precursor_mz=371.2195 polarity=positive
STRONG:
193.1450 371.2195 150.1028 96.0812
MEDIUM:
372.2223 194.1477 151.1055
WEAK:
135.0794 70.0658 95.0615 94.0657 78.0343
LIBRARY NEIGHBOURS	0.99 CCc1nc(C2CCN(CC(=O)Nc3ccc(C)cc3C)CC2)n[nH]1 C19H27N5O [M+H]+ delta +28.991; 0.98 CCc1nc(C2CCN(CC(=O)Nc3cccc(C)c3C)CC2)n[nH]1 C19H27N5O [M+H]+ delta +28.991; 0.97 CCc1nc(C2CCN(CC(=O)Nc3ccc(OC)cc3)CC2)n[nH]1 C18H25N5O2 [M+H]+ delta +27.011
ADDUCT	[M+H]+
FORMULA	C19H26N6O2
SMILES	CC(=O)Nc1ccc(NC(=O)CN2CCC(c3n[nH]c(CC)n3)CC2)cc1
INSTRUMENT	Bruker timsTOF Pro 2
COLLISION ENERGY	20/40/60 eV combined
CCS	199.7
